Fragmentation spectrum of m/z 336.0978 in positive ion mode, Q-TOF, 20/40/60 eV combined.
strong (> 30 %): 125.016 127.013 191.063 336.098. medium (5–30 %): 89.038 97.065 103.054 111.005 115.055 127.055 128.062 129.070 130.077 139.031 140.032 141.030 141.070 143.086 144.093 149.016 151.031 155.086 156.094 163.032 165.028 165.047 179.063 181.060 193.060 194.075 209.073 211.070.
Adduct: [M+H]+
Formula: C15H17ClF3NO2
Groups: amide; benzene ring; trifluoromethyl; aryl chloride
Smiles: O=C(CC(F)(F)F)NCC1(c2ccccc2Cl)CCOCC1
